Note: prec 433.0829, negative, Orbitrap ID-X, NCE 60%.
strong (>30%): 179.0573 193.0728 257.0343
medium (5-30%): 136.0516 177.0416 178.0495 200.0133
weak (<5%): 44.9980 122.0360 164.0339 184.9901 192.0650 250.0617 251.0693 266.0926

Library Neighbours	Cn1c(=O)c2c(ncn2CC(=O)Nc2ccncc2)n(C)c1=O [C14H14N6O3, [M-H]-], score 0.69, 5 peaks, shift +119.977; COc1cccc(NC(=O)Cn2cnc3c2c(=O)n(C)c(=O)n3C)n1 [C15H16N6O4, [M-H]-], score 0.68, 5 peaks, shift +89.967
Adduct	[M+HCOO]-
Candidate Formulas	C17H16N4O5S (+1.4 ppm), C14H23ClFO7P (-1.8 ppm), C22H13FN2O4 (-3.2 ppm), C12H16F4N4O4S (+4.8 ppm), C15H13FN8O2S (-5.0 ppm); 96 CHNOPSFCl formulas within 5 ppm
Formula	C17H16N4O5S
Groups	sulfone; phenol; benzene ring; imidazole; pyrimidine; alkyne
Smiles	O=c1n(C)c(=O)c2c(nc(S(C)(=O)=O)n2C)n1CC#Cc1cccc(O)c1
